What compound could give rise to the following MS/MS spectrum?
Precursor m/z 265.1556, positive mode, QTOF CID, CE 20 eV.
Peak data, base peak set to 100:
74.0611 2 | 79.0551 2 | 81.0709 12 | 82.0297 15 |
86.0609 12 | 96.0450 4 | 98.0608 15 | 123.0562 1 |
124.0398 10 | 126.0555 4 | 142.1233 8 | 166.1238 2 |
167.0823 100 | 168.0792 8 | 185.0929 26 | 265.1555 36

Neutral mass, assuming [M+H]+: 265.1556 - 1.0073 = 264.1483 Da.
The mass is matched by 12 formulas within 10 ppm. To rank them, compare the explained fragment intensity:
C14H20N2O3 +3.5 ppm, 79%
C9H21ClN6O +6.8 ppm, 56%
C7H17FN8O2 +9.4 ppm, 56%
Best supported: C14H20N2O3, mass error +3.5 ppm, RDBE 6.
Main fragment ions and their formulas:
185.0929 C8H13N2O3+, loss of C6H8
167.0823 C8H11N2O2+, loss of C6H10O
142.1233 C8H16NO+, loss of C6H5NO2
126.0555 C6H8NO2+, loss of C8H13NO
124.0398 C6H6NO2+, loss of C8H15NO
98.0608 C5H8NO+, loss of C9H13NO2
86.0609 C4H8NO+, loss of C10H13NO2
82.0297 C4H4NO+, loss of C10H17NO2
81.0709 C6H9+, loss of C8H12N2O3
Q: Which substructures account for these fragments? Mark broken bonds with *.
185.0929 *OCCN(*)C(=O)Cc1cc(C)no1
167.0823 *CCN(*)C(=O)Cc1cc(C)no1
142.1233 *N1CCOCC1C1CCC1
126.0555 *C(=O)Cc1cc(C)no1
Our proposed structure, O=C(Cc1cc(C)no1)N1CCOCC1C1CCC1, matches the formula C14H20N2O3.
